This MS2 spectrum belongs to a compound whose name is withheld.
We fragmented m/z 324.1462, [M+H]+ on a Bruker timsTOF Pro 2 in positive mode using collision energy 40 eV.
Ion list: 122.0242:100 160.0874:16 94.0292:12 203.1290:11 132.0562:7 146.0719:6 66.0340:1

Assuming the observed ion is [M+H]+, M is 324.1462 - 1.0073 = 323.1389 Da.
Mass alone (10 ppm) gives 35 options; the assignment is C17H17N5O2, error +2.2 ppm, RDBE 12.
Main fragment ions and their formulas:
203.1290 C11H15N4+, loss of C6H3NO2
160.0874 C9H10N3+, loss of C8H8N2O2
146.0719 C8H8N3+, loss of C9H10N2O2
132.0562 C7H6N3+, loss of C10H12N2O2
122.0242 C6H4NO2+, loss of C11H14N4
94.0292 C5H4NO+, loss of C12H14N4O
Record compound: 2-[4-(6-hydroxypyridine-3-carbonyl)-1,4-diazepan-1-yl]pyridine-3-carbonitrile [C17H17N5O2] C1CCN(c2ncccc2C#N)CCN1C(=O)c1ccc(O)nc1
